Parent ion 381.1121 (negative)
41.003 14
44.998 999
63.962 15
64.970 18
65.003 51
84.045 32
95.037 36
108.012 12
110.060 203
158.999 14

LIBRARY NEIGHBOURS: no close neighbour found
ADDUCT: [M+HCOO]-
FORMULA: C16H20N2O4S
PRECURSOR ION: C17H21N2O6S-
GROUPS: amide, sulfonamide, benzene ring, furan
SMILES: CN(C)S(=O)(=O)c1ccc(C(=O)NCCCc2ccccc2)o1
INSTRUMENT: Orbitrap ID-X
COLLISION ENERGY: NCE 60%
